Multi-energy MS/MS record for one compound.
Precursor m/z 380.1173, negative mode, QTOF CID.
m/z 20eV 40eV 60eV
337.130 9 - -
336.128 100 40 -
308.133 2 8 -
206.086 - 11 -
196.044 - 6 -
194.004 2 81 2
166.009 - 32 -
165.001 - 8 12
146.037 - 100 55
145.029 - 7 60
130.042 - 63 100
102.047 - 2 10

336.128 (C17H22NO4S-) dominates at low energy and 130.042 (C9H6O-) at high energy.
{"adduct": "[M-H]-", "fragments": "336.128 C17H22NO4S-; 206.086 C8H16NO3S-; 194.004 C9H6O3S-; 166.009 C8H6O2S-; 165.001 C8H5O2S-; 146.037 C9H6O2-; 145.029 C9H5O2-; 130.042 C9H6O-", "formula": "C18H23NO6S", "smiles": "COC1CCC(N(C)S(=O)(=O)c2ccc3oc(C(=O)O)c(C)c3c2)CC1"}
